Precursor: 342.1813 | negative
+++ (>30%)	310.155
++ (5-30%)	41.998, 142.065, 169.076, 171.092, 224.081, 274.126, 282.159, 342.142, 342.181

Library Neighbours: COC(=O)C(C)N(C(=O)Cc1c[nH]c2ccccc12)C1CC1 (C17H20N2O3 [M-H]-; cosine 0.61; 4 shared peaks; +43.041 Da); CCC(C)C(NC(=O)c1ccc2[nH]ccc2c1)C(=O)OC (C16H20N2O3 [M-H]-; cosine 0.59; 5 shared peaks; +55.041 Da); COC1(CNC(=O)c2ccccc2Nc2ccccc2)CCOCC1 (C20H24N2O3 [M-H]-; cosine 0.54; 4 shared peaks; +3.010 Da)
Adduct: [M-H]-
Formula: C19H25N3O3
Diagnostic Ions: 41.998 = cyanate
Groups: ester; methoxy; urea; benzene ring; indole
Smiles: COC(=O)C(CC(C)C)NC(=O)N1CCc2c([nH]c3ccccc23)C1
Instrument: Orbitrap ID-X
Collision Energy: 20% (normalized)
